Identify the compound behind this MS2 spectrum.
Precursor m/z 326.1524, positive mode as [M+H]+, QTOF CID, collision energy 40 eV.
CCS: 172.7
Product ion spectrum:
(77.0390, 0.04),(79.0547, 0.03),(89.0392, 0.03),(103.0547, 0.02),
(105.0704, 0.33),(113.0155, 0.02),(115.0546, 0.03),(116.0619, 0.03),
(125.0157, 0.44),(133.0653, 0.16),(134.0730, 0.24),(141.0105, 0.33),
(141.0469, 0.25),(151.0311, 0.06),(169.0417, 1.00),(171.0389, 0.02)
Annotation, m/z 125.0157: C7H6Cl+
Which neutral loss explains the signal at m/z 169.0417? C8H15NO2
Diagnostic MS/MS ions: 125.0157 = chlorobenzyl, 77.0390 = phenyl
Elemental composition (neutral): C17H24ClNO3
Predicted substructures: tertiary amine, benzene ring, morpholine, aryl chloride
Annotated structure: CCOc1cccc(Cl)c1CN1CCOC2(CCOCC2)C1
